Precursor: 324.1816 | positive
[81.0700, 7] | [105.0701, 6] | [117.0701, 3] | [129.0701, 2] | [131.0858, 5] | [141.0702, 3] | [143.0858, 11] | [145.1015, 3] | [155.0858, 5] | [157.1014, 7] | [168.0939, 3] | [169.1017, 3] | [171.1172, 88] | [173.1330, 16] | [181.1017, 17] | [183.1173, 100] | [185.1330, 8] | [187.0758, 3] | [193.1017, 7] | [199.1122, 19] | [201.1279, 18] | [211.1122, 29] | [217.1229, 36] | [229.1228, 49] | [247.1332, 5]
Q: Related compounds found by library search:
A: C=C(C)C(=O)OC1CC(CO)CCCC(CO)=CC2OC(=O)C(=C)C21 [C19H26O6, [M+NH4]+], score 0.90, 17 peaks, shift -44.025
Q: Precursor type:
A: [M+NH4]+
Q: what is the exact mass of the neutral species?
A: 306.1467
Q: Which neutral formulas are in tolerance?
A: C14H23FO6 (-0.3 ppm), C10H20ClFN8 (-1.9 ppm), C17H22O5 (+3.4 ppm); 14 CHNOPSFCl formulas within 5 ppm
Q: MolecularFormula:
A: C17H22O5
Q: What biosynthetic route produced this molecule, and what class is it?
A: Terpenoids / Sesquiterpenoids / Germacrane sesquiterpenoids
Q: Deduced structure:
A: C=C1C(=O)OC2C=C(COC(C)=O)CCC=C(CO)CCC12
Q: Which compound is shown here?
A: Perymeniolide
Q: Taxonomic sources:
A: Perymenium mendezii, Dicoma tomentosa and others
Q: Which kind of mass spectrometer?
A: Orbitrap ID-X
Q: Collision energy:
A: NCE 20%
